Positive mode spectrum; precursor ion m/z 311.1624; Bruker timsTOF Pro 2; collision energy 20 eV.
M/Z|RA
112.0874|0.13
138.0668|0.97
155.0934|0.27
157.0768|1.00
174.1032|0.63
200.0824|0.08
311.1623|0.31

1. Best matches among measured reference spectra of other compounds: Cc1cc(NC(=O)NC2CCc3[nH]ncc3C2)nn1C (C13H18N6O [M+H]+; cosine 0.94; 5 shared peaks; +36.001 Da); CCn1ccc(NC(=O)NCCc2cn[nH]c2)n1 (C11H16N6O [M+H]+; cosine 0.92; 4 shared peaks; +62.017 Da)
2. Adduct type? [M+H]+
3. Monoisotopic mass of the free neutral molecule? 310.1542
4. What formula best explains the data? C16H18N6O
5. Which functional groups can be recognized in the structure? urea; benzene ring; imidazole; pyrazole
6. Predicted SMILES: c1ccccc1-c1cnc(CNC(=O)Nc2cc(C)n(C)n2)[nH]1
7. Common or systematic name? 3-(1,5-dimethyl-1H-pyrazol-3-yl)-1-[(5-phenyl-1H-imidazol-2-yl)methyl]urea
